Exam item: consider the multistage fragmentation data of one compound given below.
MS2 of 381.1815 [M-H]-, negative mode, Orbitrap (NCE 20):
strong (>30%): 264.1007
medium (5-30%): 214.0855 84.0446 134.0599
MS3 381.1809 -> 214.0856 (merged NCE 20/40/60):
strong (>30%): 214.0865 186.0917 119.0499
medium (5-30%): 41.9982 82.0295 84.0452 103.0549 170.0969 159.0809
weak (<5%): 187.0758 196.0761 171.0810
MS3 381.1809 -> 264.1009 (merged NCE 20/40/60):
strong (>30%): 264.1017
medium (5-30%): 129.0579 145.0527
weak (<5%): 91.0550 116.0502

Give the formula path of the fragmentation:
C22H25N2O4- -(C9H13NO2)-> C13H12NO2-
So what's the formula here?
C22H26N2O4
Structure, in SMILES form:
COC(=O)CCCNC(=O)C(Cc1ccccc1)NC(=O)c1ccc(C)cc1
